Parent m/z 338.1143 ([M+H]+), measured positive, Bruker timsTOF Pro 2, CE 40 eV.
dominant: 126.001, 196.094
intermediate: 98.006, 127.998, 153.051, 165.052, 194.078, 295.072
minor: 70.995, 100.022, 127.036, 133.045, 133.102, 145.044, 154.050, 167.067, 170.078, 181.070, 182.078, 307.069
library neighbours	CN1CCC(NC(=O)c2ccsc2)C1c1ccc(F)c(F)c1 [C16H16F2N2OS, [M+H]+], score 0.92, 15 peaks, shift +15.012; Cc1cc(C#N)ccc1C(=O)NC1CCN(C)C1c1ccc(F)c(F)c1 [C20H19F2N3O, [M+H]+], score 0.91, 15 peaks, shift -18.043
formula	C16H17F2N3OS
fragments	295.072 C14H13F2N2OS+; 196.094 C11H12F2N+; 194.078 C11H10F2N+; 165.052 C10H7F2+; 153.051 C9H7F2+; 127.036 C7H5F2+; 126.001 C5H4NOS+; 98.006 C4H4NS+
groups	amide, tertiary amine, benzene ring, pyrrolidine, thiazole, aryl fluoride
smiles	Cc1ncsc1C(=O)NC1CCN(C)C1c1ccc(F)c(F)c1
name	N-[2-(3,4-difluorophenyl)-1-methylpyrrolidin-3-yl]-4-methyl-1,3-thiazole-5-carboxamide
